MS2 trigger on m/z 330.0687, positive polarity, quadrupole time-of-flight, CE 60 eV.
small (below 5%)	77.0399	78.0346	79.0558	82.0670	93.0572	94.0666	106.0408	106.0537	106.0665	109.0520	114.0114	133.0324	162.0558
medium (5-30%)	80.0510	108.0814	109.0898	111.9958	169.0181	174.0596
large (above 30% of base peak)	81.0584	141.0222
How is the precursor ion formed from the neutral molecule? [M+H]+
What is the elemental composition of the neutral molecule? C13H16ClN3O3S
Can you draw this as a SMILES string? c1(Cl)ccc(NC(=O)CN2CC3CCS(=O)(=O)C3C2)nc1
What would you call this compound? rac-2-[(3aR,6aR)-1,1-dioxo-hexahydro-2H-1lambda6-thieno[2,3-c]pyrrol-5-yl]-N-(5-chloropyridin-2-yl)acetamide
